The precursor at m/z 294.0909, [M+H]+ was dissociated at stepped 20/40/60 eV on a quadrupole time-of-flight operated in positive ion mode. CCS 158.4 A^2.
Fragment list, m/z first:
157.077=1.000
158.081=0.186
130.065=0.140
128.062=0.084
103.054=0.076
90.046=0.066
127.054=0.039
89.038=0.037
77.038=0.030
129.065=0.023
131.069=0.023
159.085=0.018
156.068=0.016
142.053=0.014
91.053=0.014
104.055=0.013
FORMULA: C13H15N3O3S
SMILES: CC(C(N)=O)S(=O)(=O)Cc1ccc(-n2cccn2)cc1
NAME: 2-{[4-(1H-pyrazol-1-yl)phenyl]methanesulfonyl}propanamide
